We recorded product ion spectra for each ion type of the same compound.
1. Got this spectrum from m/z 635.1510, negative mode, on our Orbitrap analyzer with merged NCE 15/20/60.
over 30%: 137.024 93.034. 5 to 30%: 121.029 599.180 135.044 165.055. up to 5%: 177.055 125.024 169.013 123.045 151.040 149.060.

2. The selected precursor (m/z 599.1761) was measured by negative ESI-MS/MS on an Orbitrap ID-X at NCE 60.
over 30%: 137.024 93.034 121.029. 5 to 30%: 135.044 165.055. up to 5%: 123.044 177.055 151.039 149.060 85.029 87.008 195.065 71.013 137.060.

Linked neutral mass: 600.1816 from 635.1510 as [M+Cl]-, 600.1834 from 599.1761 as [M-H]-
Give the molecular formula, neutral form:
C30H32O13
MS2 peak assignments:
from the [M+Cl]- precursor, 165.055 C9H9O3-; 137.024 C7H5O3-; 135.044 C8H7O2-; 121.029 C7H5O2-; 93.034 C6H5O-
Q: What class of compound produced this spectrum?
Prenol lipids
In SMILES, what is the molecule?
CC12CC3(O)OC(O1)C1(COC(=O)c4ccc(O)cc4)C3CC21OC1OC(COC(=O)c2ccccc2)C(O)C(O)C1O
Exam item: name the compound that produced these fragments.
Benzoyloxypaeoniflorin
